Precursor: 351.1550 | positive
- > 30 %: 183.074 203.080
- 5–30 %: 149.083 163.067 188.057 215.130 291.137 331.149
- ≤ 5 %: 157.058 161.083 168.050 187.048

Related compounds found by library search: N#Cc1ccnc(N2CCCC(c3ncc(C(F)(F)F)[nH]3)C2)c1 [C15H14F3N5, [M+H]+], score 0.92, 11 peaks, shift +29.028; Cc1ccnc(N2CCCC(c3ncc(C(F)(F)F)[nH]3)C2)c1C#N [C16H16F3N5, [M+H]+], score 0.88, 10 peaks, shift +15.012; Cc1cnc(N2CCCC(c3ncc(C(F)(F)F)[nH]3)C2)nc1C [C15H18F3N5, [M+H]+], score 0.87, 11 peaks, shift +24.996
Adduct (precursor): [M+H]+
Possible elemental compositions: C16H17F3N6 (+3.0 ppm), C15H27O7P (-4.9 ppm), C10H22ClF3N6O2 (+9.2 ppm); 71 CHNOPSFCl formulas within 10 ppm
Which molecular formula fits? C16H17F3N6
Can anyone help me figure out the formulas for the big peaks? 215.130 C12H15N4+; 203.080 C9H10F3N2+; 183.074 C9H9F2N2+; 163.067 C9H8FN2+; 149.083 C7H9N4+
Product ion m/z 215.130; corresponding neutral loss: C4H3F3N2
Present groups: nitrile, piperidine, imidazole, trifluoromethyl
Report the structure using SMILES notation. c1(C#N)c(N2CCCC(c3ncc(C(F)(F)F)[nH]3)C2)nnc(C)c1C
Library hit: 5,6-dimethyl-3-{3-[5-(trifluoromethyl)-1H-imidazol-2-yl]piperidin-1-yl}pyridazine-4-carbonitrile
MS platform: Bruker timsTOF Pro 2
Which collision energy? 40 eV
CCS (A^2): 176.0
